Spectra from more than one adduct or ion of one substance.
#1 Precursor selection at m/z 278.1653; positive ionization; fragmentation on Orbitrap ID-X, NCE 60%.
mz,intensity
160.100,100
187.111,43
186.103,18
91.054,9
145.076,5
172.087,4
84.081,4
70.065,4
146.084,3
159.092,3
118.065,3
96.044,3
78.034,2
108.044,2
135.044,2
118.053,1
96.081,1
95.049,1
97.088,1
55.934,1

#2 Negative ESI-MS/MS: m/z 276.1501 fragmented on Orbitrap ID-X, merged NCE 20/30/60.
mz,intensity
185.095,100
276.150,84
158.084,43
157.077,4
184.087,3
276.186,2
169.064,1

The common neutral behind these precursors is 277.1580 from 278.1653 as [M+H]+; 277.1574 from 276.1501 as [M-H]-.
Question: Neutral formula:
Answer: C18H19N3
Question: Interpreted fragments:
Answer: from the [M+H]+ precursor, 187.111 C11H13N3+; 186.103 C11H12N3+; 172.087 C10H10N3+; 159.092 C10H11N2+; 91.054 C7H7+
Question: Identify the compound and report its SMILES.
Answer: Cc1nc(-c2cccc(NCc3ccccc3)c2)[nH]c1C
